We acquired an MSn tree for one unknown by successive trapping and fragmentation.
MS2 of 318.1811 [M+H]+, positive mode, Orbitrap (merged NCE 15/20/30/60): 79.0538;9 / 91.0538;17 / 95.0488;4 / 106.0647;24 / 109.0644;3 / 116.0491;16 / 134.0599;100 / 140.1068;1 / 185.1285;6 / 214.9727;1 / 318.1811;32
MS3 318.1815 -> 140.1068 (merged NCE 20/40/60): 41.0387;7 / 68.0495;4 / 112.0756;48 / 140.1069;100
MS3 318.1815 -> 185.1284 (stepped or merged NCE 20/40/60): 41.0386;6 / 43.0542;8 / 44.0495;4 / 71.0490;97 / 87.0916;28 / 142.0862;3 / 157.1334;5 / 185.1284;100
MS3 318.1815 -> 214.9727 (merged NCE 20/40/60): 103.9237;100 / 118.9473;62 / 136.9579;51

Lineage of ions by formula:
C17H24N3O3+ -(C9H10N2O2)-> C8H14NO+
C17H24N3O3+ -(C8H7NO)-> C9H17N2O2+
formula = C17H23N3O3
smiles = N1(C(=O)C2CCCO2)CCN(C(=O)c2ccccc2NC)CC1
